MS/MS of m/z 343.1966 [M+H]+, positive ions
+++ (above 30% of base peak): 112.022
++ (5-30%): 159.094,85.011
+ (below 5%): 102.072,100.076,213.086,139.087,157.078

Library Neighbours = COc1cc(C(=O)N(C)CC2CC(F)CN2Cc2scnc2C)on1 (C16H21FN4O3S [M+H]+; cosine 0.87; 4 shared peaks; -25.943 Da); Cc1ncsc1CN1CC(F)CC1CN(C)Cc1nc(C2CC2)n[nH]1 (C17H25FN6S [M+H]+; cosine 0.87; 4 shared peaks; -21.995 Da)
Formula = C16H27FN4OS
Smiles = Cc1ncsc1CN1CC(F)CC1CN(C)C(=O)N(C)C(C)C
Instrument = Bruker timsTOF Pro 2
Collision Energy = 40 eV
Ccs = 176.8
